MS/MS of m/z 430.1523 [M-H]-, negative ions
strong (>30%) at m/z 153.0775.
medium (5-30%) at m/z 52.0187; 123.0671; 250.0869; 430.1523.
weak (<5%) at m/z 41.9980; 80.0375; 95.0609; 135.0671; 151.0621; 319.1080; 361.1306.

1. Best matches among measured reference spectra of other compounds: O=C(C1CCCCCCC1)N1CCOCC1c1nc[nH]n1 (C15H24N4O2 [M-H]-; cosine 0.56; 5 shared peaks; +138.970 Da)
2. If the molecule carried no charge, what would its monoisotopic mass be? 431.1594
3. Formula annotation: C23H21N5O4
4. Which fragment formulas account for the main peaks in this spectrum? 250.0869 C16H12NO2-; 153.0775 C6H9N4O-; 123.0671 C5H7N4-
5. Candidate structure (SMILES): COC(=O)c1cccc(C#Cc2cccc(NC(=O)N3CCn4nnc(CO)c4C3)c2)c1
6. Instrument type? Orbitrap ID-X
7. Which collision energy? stepped or merged NCE 20/30/60
